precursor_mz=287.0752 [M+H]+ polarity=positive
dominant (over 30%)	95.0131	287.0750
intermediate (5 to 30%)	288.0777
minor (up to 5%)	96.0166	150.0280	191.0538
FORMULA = C11H9F3N4O2
SMILES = C1Cn2c(nnc2C(F)(F)F)CN1C(=O)c1ccco1
INSTRUMENT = Bruker timsTOF Pro 2
COLLISION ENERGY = 20/40/60 eV combined
CCS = 156.6
